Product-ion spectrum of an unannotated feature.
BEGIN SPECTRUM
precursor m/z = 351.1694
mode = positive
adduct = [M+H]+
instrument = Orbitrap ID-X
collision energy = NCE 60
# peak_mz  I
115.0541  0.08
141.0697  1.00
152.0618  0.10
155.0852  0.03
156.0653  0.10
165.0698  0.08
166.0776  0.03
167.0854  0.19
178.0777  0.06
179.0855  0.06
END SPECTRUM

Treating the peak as [M+H]+ leaves a neutral of 351.1694 - 1.0073 = 350.1621 Da.
Note: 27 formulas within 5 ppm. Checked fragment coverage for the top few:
C15H23N6O2P +0.3 ppm, 94%
C14H19FN8O2 +1.8 ppm, 94%
C19H24F2N2S -2.0 ppm, 100%
C21H22N2O3 -2.6 ppm, 100%
C19H21F3N2O +4.4 ppm, 94%
Fragment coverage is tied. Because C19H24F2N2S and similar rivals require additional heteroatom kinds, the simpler C21H22N2O3 is chosen (-2.6 ppm; RDBE 12).
Subformula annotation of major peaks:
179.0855 C14H11+, loss of C7H12N2O3
178.0777 C14H10+, loss of C7H13N2O3
167.0854 C13H11+, loss of C8H12N2O3
166.0776 C13H10+, loss of C8H13N2O3
165.0698 C13H9+, loss of C8H14N2O3
152.0618 C12H8+, loss of C9H15N2O3
141.0697 C11H9+, loss of C10H14N2O3
Fragments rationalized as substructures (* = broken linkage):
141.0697 *Cc1cccc2ccccc12
This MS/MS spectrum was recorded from CC(C)c1cc(C(=O)N2CC(OCc3cccc4ccccc34)C2)no1, which has the formula C21H22N2O3.
